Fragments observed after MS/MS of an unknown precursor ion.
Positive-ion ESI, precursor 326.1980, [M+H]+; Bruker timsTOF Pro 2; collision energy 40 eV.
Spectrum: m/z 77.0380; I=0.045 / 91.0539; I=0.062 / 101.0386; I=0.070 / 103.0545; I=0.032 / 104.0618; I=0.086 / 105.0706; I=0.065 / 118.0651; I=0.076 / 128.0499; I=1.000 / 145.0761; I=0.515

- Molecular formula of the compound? C18H23N5O
- Top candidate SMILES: CC(NC1C2CCOC2C12CCC2)c1ccc(-n2cnnn2)cc1
